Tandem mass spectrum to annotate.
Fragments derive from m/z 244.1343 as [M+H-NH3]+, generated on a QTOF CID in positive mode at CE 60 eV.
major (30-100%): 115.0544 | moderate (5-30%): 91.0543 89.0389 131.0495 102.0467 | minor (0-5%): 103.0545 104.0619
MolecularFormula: C15H20N2O2
Record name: 4-methoxy-1-(pyrrolidine-1-carbonyl)-2,3-dihydro-1H-inden-1-amine
In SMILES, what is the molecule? COc1cccc2c1CCC2(N)C(=O)N1CCCC1
